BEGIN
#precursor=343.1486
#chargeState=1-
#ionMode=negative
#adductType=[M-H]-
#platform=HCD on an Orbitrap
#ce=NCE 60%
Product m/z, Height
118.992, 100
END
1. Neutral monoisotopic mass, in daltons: 344.1558
2. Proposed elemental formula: C19H24N2O2S
3. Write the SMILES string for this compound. CC1(C)CCCCC1NCc1csc(-c2cccc(C(=O)O)c2)n1
